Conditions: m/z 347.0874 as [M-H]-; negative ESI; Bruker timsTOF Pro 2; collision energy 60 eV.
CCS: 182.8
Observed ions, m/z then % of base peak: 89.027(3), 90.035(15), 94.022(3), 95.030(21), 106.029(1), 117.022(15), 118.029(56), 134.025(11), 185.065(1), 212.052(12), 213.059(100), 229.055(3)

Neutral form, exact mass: 348.0944. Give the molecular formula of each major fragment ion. 212.052 C13H7FNO-; 118.029 C7H4NO-; 117.022 C7H3NO-; 95.030 C6H4F-; 90.035 C6H4N-. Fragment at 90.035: C6H4N-. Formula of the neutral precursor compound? C17H17FN2O3S. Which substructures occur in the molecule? amide, sulfonamide, benzene ring, aryl fluoride. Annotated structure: CC1(NS(=O)(=O)c2ccc(NC(=O)c3ccc(F)cc3)cc2)CC1.
